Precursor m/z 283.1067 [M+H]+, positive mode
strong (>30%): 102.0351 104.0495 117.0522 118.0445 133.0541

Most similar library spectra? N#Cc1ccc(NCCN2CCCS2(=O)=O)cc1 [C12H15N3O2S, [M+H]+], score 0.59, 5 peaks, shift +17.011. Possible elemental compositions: C8H18N4O5S (-1.3 ppm), C14H16F2N2S (-2.8 ppm), C9H19FN4OS2 (+3.5 ppm), C9H19N2O6P (+4.8 ppm), C14H13F3N2O (+5.1 ppm); 32 CHNOPSFCl formulas within 10 ppm. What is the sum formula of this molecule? C14H13F3N2O. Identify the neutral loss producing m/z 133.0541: C6H7F3N. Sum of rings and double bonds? 8. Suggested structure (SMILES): N#Cc1cccc(C(=O)N2CCC(C(F)(F)F)CC2)c1. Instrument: Bruker timsTOF Pro 2. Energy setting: 60 eV.
